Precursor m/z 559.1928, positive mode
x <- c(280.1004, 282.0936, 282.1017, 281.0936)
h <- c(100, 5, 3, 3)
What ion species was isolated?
[2M+H]+
Molecular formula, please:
C14H17NO3S
Instrument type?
Bruker timsTOF Pro 2
CE:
20 eV
CCS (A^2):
219.7
